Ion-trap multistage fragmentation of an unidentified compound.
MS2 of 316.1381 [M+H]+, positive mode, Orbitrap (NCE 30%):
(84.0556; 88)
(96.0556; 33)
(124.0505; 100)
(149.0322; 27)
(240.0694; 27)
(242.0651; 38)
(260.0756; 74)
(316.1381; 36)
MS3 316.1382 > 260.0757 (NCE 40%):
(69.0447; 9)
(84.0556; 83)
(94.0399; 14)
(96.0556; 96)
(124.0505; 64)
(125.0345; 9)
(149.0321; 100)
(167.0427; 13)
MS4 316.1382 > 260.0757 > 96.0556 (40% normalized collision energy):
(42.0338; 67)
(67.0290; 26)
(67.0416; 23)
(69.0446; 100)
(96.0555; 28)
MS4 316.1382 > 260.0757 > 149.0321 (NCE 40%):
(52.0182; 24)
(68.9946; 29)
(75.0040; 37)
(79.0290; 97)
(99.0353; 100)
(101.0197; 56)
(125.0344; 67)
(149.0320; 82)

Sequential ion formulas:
C13H17F3N5O+ -(C4H8)-> C9H9F3N5O+ -(C5H3F3N2O)-> C4H6N3+
C13H17F3N5O+ -(C4H8)-> C9H9F3N5O+ -(C4H5N3O)-> C5H4F3N2+
{"formula": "C13H16F3N5O", "smiles": "CCCCn1nccc1NC(=O)Cn1ccc(C(F)(F)F)n1"}
